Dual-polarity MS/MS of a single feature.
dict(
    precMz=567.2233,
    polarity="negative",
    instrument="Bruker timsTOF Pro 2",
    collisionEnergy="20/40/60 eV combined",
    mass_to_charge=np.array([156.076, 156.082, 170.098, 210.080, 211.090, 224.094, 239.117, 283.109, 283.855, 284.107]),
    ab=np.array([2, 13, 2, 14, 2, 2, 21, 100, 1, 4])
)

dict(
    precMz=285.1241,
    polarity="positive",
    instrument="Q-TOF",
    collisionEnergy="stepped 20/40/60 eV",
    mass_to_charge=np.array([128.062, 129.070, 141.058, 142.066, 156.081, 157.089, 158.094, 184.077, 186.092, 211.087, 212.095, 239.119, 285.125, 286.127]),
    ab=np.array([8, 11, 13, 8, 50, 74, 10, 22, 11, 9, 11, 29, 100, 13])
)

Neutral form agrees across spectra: 284.1153 from 567.2233 as [2M-H]-, 284.1168 from 285.1241 as [M+H]+.
FORMULA: C16H16N2O3
FRAGMENTS: from the [M+H]+ precursor, 239.119 C15H15N2O+, 184.077 C12H10NO+, 157.089 C11H11N+, 156.081 C11H10N+, 141.058 C10H7N+
SMILES: Cc1ccc2cc(C(=O)NC3(C(=O)O)CC3)c(C)nc2c1
